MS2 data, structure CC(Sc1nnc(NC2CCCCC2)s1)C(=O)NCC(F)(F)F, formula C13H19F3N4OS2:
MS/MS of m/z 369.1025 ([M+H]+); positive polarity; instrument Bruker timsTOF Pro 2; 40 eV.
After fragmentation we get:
+++ (above 30% of base peak): [166.1352 112.0517 84.0565 242.0790 270.0737 [C11H16N3OS2+] 187.9954 [C5H6N3OS2+] 160.0007 83.0861 [C6H11+]]
Collision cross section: 186.0
